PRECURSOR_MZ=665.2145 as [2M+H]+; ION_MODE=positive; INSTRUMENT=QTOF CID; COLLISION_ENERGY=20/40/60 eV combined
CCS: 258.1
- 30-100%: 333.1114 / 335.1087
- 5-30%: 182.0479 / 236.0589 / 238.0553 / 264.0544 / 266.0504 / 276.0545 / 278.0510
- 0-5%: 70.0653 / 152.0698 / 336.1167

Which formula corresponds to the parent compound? C16H17ClN4O2. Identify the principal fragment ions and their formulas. 333.1114 C16H18ClN4O2+, 236.0589 C11H11ClN3O+, 182.0479 C8H9ClN3+. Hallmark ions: 70.0653 = pyrrolinium (proline/pyrrolidine immonium). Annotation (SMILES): Cn1c(NC(=O)C2CC(=O)N(C3CC3)C2)nc2cc(Cl)ccc21.
